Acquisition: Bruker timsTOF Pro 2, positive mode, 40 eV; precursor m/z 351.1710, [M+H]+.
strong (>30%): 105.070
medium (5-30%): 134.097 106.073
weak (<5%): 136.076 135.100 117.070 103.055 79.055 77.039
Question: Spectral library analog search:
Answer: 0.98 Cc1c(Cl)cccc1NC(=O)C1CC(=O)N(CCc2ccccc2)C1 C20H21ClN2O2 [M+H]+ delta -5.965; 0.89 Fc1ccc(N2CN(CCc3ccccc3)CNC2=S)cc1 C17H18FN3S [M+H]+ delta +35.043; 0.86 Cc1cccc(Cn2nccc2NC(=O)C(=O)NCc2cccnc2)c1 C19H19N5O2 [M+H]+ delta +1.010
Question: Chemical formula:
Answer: C21H22N2O3
Question: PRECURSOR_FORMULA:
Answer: C21H23N2O3+
Question: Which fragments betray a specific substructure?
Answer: 77.039 = phenyl
Question: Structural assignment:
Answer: O=C1CC(C(=O)N2CCOc3ccccc32)CN1CCc1ccccc1
